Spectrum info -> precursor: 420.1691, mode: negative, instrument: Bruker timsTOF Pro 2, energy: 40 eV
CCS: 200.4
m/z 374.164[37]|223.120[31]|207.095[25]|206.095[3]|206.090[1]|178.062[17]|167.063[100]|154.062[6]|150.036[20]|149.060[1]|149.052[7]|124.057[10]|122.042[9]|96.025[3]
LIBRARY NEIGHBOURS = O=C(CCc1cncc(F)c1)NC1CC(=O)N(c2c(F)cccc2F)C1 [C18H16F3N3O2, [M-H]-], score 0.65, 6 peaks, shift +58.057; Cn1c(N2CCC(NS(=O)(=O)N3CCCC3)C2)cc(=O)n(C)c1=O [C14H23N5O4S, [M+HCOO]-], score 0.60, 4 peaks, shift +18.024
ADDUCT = [M+HCOO]-
FORMULA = C18H22FN5O3
FRAGMENTS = 374.164 C18H21FN5O3-, 223.120 C10H15N4O2-, 167.063 C8H8FN2O-
NEUTRAL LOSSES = CH2O2 (formic acid from the adduct) to 374.164
SMILES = Cn1c(N2CCC(NC(=O)CCc3cncc(F)c3)C2)cc(=O)n(C)c1=O
